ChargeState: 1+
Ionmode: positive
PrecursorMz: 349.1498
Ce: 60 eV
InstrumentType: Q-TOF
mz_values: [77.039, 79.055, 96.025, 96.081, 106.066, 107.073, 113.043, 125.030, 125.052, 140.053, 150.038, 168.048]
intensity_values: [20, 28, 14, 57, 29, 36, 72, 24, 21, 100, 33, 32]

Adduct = [M+H]+
Formula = C17H21FN4OS
Fragments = 168.048 C8H10NOS+, 150.038 C8H8NS+, 140.053 C7H10NS+, 125.052 C6H6FN2+, 96.025 C5H3FN+
Smiles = CC(C)(C)c1ncsc1C(=O)NC1CCN(c2ncccc2F)C1
